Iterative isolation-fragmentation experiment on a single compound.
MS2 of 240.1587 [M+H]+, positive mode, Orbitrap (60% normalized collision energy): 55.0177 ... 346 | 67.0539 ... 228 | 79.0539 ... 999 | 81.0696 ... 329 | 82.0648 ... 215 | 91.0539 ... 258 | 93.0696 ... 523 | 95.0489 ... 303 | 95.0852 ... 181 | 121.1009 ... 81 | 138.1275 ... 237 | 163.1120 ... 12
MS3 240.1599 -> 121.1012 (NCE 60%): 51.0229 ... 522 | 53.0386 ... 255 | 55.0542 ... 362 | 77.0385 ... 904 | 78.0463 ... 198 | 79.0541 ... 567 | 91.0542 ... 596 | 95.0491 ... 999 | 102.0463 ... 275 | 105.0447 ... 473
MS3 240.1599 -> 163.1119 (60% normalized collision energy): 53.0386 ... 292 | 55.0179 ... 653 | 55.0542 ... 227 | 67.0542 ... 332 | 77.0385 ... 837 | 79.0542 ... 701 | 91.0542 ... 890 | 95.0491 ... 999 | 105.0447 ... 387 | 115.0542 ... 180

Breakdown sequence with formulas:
C13H22NO3+ -(C4H9NO3)-> C9H13+
C13H22NO3+ -(C2H7NO2)-> C11H15O+
Neutral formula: C13H21NO3
Compound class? Carboxylic acids and derivatives / Amino acids, peptides, and analogues
Structure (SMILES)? CCCC=CC=CCC(CC(=O)O)NC(C)=O
So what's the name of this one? (5E,7E)-3-acetamidoundeca-5,7-dienoic acid
